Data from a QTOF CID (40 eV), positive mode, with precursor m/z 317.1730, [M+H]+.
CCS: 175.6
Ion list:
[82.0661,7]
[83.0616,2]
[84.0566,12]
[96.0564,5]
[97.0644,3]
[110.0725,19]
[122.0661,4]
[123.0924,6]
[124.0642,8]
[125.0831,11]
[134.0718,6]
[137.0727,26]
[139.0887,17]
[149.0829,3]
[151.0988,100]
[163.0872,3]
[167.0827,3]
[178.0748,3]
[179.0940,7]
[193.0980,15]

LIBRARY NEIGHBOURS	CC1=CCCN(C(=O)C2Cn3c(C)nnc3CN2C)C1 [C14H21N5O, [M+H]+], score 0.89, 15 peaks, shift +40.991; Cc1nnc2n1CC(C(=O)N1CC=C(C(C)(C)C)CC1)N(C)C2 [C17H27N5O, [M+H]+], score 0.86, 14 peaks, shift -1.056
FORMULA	C15H20N6O2
FRAGMENTS	193.0980 C10H13N2O2+; 179.0940 C8H11N4O+; 151.0988 C7H11N4+; 139.0887 C7H11N2O+; 137.0727 C7H9N2O+; 125.0831 C5H9N4+; 110.0725 C5H8N3+; 84.0566 C3H6N3+
SMILES	COc1ccc(N(C)C(=O)C2Cn3c(C)nnc3CN2C)cn1
NAME	N-(6-methoxypyridin-3-yl)-N,3,7-trimethyl-5H,6H,7H,8H-[1,2,4]triazolo[4,3-a]pyrazine-6-carboxamide
